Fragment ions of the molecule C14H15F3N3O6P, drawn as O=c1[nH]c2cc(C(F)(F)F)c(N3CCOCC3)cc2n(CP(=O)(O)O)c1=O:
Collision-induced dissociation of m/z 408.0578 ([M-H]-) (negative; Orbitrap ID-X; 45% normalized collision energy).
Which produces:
strong (>30%): 62.964 [O2P-]
medium (5-30%): 314.075 [C13H11F3N3O3-] 362.051 [C13H12F3N3O4P-] 286.080 [C12H11F3N3O2-] 390.046 [C14H12F3N3O5P-]
weak (<5%): 78.959 [O3P-] 92.974 [CH2O3P-]
